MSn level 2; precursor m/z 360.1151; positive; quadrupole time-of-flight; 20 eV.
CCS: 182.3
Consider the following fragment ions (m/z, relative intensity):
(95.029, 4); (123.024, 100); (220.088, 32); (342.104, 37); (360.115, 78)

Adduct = [M+H]+
Formula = C21H14FN3O2
Smiles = O=C(Nc1ccccc1-c1nc2ccccc2[nH]c1=O)c1cccc(F)c1
Name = 3-fluoro-N-[2-(3-oxo-3,4-dihydroquinoxalin-2-yl)phenyl]benzamide
